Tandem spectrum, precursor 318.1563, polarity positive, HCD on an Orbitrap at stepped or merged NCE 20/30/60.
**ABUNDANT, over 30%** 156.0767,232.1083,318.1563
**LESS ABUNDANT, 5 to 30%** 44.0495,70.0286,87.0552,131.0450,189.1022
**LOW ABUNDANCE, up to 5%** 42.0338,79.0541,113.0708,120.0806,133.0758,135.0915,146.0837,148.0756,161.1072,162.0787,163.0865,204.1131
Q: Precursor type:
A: [M+H]+
Q: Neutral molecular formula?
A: C15H19N5O3
Q: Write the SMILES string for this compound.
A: C1CNC(=O)N1C(=O)NCCn1nc(C)c(-c2ccco2)c1C
